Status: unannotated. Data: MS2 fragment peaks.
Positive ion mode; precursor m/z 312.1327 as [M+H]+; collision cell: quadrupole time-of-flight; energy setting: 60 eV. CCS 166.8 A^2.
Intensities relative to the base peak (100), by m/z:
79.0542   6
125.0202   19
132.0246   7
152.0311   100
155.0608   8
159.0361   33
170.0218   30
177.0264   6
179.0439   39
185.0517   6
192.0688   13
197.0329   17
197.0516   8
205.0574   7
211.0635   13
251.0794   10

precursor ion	C15H17F3N3O+
fragments	170.0218 C8H3F3N+; 152.0311 C8H4F2N+; 125.0202 C7H3F2+
formula	C15H16F3N3O
smiles	N#Cc1cc(N2CCCC(CC(N)=O)C2)ccc1C(F)(F)F
